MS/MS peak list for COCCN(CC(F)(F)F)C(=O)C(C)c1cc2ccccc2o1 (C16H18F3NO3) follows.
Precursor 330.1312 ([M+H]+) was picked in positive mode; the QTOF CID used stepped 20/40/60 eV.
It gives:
<pre>
91.0547: 80
115.0547: 204
117.0703: 243
126.0529: 75
127.0546: 41
145.0657: 999
158.0792: 107
298.1057: 128
</pre>
